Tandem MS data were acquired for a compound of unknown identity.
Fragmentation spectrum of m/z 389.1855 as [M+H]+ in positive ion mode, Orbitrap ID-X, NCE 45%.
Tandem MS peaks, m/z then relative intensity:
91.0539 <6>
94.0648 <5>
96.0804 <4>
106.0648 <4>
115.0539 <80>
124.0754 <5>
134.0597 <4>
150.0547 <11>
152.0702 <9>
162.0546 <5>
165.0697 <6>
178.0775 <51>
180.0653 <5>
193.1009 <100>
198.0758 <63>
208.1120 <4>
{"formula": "C24H24N2O3", "smiles": "O=C(c1coc(C2CCOCC2)n1)N1Cc2ccccc2C(c2ccccc2)C1"}
